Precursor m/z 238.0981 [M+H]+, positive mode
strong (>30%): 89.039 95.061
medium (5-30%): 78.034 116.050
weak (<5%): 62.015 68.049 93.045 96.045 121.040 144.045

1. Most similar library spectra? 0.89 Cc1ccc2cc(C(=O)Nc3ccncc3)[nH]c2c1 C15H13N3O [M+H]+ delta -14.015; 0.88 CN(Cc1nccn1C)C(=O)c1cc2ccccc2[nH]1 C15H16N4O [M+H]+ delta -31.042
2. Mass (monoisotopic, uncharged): 237.0902
3. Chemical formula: C14H11N3O
4. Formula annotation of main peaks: 144.045 C9H6NO+, 116.050 C8H6N+, 95.061 C5H7N2+, 78.034 C5H4N+
5. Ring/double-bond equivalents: 11
6. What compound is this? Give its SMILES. O=C(Nc1ccncc1)c1cc2ccccc2[nH]1
7. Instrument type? Bruker timsTOF Pro 2
8. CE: 60 eV
9. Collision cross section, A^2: 158.0
